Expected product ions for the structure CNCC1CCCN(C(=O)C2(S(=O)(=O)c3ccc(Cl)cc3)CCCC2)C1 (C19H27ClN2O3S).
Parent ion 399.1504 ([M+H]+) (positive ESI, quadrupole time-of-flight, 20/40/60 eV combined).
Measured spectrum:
Large (>30%) | 399.1516 [C19H28ClN2O3S+]
Medium (5-30%) | 95.0498 [C6H7O+]; 140.1081 [C8H14NO+]; 158.9676 [C6H4ClOS+]; 181.1472 [C11H19NO+]; 192.1392 [C12H18NO+]; 223.1814 [C13H23N2O+]
Small (<5%) | 82.0657 [C5H8N+]; 97.0891 [C6H11N+]; 98.0965 [C6H12N+]; 180.1393 [C11H18NO+]
